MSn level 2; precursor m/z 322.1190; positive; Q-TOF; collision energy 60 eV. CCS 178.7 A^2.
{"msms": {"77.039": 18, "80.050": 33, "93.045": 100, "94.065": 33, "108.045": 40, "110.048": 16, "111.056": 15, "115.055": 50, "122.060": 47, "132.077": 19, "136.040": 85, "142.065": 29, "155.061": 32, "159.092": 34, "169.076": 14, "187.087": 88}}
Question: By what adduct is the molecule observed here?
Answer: [M+H]+
Question: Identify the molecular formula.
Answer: C18H15N3O3
Question: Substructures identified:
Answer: amide; benzene ring; pyridine
Question: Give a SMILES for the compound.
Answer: Cc1ccc(C(=O)Nc2ccc(Oc3ccccc3)nc2)c(=O)[nH]1
